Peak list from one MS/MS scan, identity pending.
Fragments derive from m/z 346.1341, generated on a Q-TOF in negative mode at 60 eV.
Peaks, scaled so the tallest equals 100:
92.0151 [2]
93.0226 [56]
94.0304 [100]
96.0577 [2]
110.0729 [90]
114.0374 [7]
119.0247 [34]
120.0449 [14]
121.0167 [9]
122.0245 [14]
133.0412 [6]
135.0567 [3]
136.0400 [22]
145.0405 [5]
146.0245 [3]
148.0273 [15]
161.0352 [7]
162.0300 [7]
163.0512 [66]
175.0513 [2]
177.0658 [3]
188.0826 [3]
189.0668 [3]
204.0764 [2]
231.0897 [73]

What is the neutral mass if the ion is [M-H]-? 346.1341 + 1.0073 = 347.1414 Da.
63 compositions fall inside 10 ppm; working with C16H21N5O2S (-0.6 ppm; RDBE 9).
Key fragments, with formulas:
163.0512 C8H7N2O2-, loss of C8H13N3S
161.0352 C8H5N2O2-, loss of C8H15N3S
136.0400 C7H6NO2-, loss of C9H14N4S
133.0412 C7H5N2O-, loss of C9H15N3OS
122.0245 C6H4NO2-, loss of C10H16N4S
119.0247 C6H3N2O-, loss of C10H17N3OS
94.0304 C5H4NO-, loss of C11H16N4OS
Interpreted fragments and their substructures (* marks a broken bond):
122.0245 *C(=O)c1ccc(=O)[nH]c1
94.0304 *c1ccc(=O)[nH]c1
Answer: C16H21N5O2S, CC(C)Cc1nsc(N2CCN(C(=O)c3ccc(=O)[nH]c3)CC2)n1
